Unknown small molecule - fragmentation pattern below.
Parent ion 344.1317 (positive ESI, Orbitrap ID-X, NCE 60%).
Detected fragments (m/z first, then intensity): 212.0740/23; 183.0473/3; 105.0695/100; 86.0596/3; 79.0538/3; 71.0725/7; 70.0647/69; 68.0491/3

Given [M+H]+, one obtains M = 344.1317 - 1.0073 = 343.1244 Da.
Taking C19H21NO3S from the 30 candidates at 5 ppm (+0.6 ppm error, RDBE 10).
Explaining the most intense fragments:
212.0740 C10H14NO2S+, loss of C9H8O
105.0695 C8H9+, loss of C11H13NO3S
86.0596 C4H8NO+, loss of C15H14O2S
79.0538 C6H7+, loss of C13H15NO3S
71.0725 C4H9N+, loss of C15H13O3S
70.0647 C4H8N+, loss of C15H14O3S; pyrrolinium (proline/pyrrolidine immonium)
The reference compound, Cc1cccc(CC(=O)N2CCC(S(=O)(=O)c3ccccc3)C2)c1, has the formula C19H21NO3S.
This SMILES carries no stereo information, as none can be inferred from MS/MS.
